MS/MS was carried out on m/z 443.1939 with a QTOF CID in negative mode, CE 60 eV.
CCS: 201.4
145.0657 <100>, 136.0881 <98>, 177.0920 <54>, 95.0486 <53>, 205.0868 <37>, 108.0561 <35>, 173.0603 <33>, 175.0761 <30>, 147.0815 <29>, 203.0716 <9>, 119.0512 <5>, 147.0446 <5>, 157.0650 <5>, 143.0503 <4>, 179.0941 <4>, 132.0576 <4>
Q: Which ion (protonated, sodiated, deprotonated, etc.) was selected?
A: [M+HCOO]-
Q: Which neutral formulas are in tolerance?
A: C21H26N4O4 (+0.7 ppm), C9H26F4N10OS (+2.3 ppm), C23H33Cl2F (+3.4 ppm), C21H31FO4S (+7.5 ppm); 86 CHNOPSFCl formulas within 10 ppm
Q: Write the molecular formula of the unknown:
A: C21H26N4O4
Q: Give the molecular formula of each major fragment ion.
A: 177.0920 C11H13O2-; 145.0657 C10H9O-; 136.0881 C7H10N3-
Q: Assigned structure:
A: Cc1nnc2n1CC(C(=O)NCC1(c3ccc4c(c3)OCO4)CCOCC1)CC2
Q: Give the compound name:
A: N-{[4-(1,3-dioxaindan-5-yl)oxan-4-yl]methyl}-3-methyl-5H,6H,7H,8H-[1,2,4]triazolo[4,3-a]pyridine-6-carboxamide
